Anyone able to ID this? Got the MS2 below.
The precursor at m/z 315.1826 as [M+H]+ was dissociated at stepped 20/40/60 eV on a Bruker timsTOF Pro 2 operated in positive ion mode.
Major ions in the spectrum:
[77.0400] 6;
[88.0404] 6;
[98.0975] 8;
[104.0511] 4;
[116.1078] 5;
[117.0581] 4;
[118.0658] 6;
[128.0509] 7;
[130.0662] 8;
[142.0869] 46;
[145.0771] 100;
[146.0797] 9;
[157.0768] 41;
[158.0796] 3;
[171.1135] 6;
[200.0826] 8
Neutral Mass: 314.1743
Diagnostic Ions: 77.0400 = phenyl
Formula: C17H22N4O2
Rdbe: 9
Groups: alcohol; urea; benzene ring; piperidine; pyrazole
Smiles: O=C(NCc1cnn(-c2ccccc2)c1)N1CCCC(CO)C1
Name: 3-(hydroxymethyl)-N-[(1-phenyl-1H-pyrazol-4-yl)methyl]piperidine-1-carboxamide
